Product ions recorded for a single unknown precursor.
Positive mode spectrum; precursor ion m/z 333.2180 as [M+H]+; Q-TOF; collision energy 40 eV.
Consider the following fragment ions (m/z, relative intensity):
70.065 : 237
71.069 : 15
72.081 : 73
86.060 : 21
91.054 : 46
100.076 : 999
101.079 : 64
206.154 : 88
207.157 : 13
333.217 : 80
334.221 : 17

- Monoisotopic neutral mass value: 332.2100
- What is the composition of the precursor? C19H29N2O3+
- Which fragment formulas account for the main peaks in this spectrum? 206.154 C13H20NO+; 100.076 C5H10NO+; 91.054 C7H7+; 72.081 C4H10N+; 70.065 C4H8N+
- Annotate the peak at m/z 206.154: C13H20NO+
- What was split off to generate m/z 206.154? C6H9NO2
- Fingerprint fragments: 100.076 = methylene-morpholinium; 91.054 = benzyl/tropylium; 70.065 = pyrrolinium (proline/pyrrolidine immonium)
- Molecular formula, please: C19H28N2O3
- Degrees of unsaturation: 7
- Substructures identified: amide; tertiary amine; benzene ring; morpholine; pyrrolidine
- Inferred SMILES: CN1CCOC(C(=O)N2CCC(OCCCc3ccccc3)C2)C1
